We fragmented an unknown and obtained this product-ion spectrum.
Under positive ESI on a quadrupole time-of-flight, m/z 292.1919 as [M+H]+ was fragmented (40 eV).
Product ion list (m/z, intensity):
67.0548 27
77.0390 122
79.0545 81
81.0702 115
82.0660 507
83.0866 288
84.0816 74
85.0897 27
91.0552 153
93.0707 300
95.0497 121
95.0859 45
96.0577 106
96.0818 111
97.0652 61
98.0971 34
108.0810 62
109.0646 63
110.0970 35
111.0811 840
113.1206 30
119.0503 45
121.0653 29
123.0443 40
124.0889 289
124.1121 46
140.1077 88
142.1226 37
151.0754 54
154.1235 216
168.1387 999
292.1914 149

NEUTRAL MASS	291.1834
PRECURSOR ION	C17H26NO3+
FRAGMENTS	168.1387 C10H18NO+; 124.0889 C8H12O+; 111.0811 C7H11O+; 93.0707 C7H9+; 82.0660 C5H8N+
DIAGNOSTIC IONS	77.0390 = phenyl
FORMULA	C17H25NO3
RDBE	6
GROUPS	methoxy, tertiary amine, benzene ring, pyrrolidine
SMILES	COc1ccccc1OCCN1CCC2(CCCOC2)C1
